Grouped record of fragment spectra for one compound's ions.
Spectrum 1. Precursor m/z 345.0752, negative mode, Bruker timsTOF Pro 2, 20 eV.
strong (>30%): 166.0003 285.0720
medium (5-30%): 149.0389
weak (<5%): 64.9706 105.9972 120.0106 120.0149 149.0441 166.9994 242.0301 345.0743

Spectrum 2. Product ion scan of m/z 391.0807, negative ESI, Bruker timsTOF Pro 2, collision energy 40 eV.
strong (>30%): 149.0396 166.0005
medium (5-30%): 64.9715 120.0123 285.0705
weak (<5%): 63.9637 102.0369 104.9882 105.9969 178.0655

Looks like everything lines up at 346.0825 from 345.0752 as [M-H]-; 346.0825 from 391.0807 as [M+HCOO]- neutral.
Neutral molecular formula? C14H19FN2O3S2
Assign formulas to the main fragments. from the [M-H]- precursor, 285.0720 C12H14FN2O3S-, 166.0003 C4H8NO2S2-, 149.0389 C4H9N2O2S-
Propose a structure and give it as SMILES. O=C(Cc1ccc(F)cc1)NCCS(=O)(=O)N1CCSCC1
